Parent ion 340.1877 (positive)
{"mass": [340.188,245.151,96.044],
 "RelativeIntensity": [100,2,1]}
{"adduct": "[M+H]+", "candidate_formulas": "C13H26FN3O6 (-0.4 ppm), C17H21N7O (-1.0 ppm), C16H25N3O5 (+3.0 ppm); 16 CHNOPSFCl formulas within 5 ppm", "formula": "C17H21N7O", "smiles": "Cc1cc(CN2CC3CN(c4ccc5nnc(C)n5n4)CC3C2)on1", "instrument": "Orbitrap ID-X", "collision_energy": "20% (normalized)"}
